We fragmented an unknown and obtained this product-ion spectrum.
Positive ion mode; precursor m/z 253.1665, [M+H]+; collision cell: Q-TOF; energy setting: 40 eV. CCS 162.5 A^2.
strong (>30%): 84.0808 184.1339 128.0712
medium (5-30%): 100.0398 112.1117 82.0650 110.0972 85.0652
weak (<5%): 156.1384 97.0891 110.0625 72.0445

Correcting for [M+H]+, the parent compound comes out at 253.1665 - 1.0073 = 252.1592 Da.
Filtering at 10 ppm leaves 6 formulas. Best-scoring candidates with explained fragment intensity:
C9H21FN4O3 -2.2 ppm, 41%
C12H20N4O2 +2.4 ppm, 100%
C10H25N2O3P -4.2 ppm, 40%
C7H21ClN8 +5.8 ppm, 40%
Selected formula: C12H20N4O2 (error +2.4 ppm, RDBE 5).
Identify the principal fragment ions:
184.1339 C10H18NO2+, loss of C2H3N3
156.1384 C9H18NO+, loss of C3H3N3O
128.0712 C6H10NO2+, loss of C6H11N3
112.1117 C7H14N+, loss of C5H7N3O2
110.0972 C7H12N+, loss of C5H9N3O2
97.0891 C6H11N+, loss of C6H10N3O2
85.0652 C5H9O+, loss of C7H12N4O
84.0808 C5H10N+, loss of C7H11N3O2; tetrahydropyridinium (piperidine type)
82.0650 C5H8N+, loss of C7H13N3O2
Substructures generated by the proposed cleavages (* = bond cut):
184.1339 *CCC(=O)N1CCC(OCC)CC1
128.0712 *OC1CCN(C(*)=O)CC1
84.0808 *C1CCN(*)CC1
82.0650 *C1CCN(*)CC1
Structure: CCOC1CCN(C(=O)CCn2ccnn2)CC1 (C12H20N4O2).
